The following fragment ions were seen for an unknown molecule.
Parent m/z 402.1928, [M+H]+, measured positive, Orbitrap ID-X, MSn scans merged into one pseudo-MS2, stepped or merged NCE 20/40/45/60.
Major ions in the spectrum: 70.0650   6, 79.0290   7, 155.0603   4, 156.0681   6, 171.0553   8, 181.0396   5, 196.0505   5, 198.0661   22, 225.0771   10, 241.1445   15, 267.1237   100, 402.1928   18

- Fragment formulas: 267.1237 C15H15N4O+, 241.1445 C14H17N4+, 225.0771 C12H9N4O+, 198.0661 C11H8N3O+, 79.0290 C4H3N2+
- Propose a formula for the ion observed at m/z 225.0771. C12H9N4O+
- How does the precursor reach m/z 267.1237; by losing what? C8H9NO
- Give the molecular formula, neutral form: C23H23N5O2
- Double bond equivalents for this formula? 15
- Inferred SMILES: CC(=O)c1cccc(NC(=O)Nc2cccc(-c3ccc(N4CCCC4)nn3)c2)c1
- Name: 3-(3-ACETYLPHENYL)-1-{3-[6-(PYRROLIDIN-1-YL)PYRIDAZIN-3-YL]PHENYL}UREA
